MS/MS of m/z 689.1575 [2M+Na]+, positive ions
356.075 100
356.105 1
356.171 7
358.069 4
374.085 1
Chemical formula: C14H15ClF3N3O. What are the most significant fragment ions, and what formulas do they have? 356.075 C14H15ClF3N3NaO+. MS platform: Bruker timsTOF Pro 2. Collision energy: 40 eV. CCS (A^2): 261.1.
